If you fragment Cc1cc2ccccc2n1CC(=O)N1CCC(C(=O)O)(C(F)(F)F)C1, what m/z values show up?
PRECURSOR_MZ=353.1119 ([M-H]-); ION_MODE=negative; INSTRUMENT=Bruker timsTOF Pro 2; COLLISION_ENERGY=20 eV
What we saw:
130.0661 2
170.0609 11
289.1164 100
309.1234 11
Ion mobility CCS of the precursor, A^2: 178.4
